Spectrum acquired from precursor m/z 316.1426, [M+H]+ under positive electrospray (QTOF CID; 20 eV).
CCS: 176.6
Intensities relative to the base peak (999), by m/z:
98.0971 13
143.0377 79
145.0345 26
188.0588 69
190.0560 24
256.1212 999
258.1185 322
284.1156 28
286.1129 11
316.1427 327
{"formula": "C14H22ClN3O3", "groups": "ester; amide; methoxy; pyrazole; aryl chloride", "smiles": "COC(=O)C(NC(=O)Cn1nc(C)c(Cl)c1C)C(C)(C)C", "name": "methyl 2-[2-(4-chloro-3,5-dimethyl-1H-pyrazol-1-yl)acetamido]-3,3-dimethylbutanoate"}
